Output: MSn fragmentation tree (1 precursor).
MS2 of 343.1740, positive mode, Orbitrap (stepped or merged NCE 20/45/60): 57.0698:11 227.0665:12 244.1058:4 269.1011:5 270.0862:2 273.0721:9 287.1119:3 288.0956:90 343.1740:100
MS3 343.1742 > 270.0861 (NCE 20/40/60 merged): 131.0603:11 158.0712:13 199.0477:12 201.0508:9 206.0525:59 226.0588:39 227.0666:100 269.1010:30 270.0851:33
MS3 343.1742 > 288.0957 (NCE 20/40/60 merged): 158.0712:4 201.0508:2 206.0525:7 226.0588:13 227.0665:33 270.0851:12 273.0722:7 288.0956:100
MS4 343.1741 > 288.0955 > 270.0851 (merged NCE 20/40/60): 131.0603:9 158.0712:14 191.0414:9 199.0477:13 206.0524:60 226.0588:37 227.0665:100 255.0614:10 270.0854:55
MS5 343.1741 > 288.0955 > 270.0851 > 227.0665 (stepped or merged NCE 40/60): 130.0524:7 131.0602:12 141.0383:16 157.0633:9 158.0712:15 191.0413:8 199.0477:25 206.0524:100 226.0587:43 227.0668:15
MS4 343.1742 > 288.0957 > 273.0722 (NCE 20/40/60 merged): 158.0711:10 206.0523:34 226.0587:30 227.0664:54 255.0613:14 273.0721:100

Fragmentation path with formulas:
C16H22F3N4O+ -(C4H11N)-> C12H11F3N3O+
C16H22F3N4O+ -(CH10FN)-> C15H12F2N3O+ -(H2O)-> C15H10F2N3+ -(HN3)-> C15H9F2+
C16H22F3N4O+ -(CH10FN)-> C15H12F2N3O+ -(CH3)-> C14H9F2N3O+
Fragmented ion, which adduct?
[M+H]+
Elemental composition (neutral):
C16H21F3N4O
Molecular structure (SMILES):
FC(F)(F)c1cc(C(C)(C)C)nc2cc(C(=O)NCC(C)C)nn12
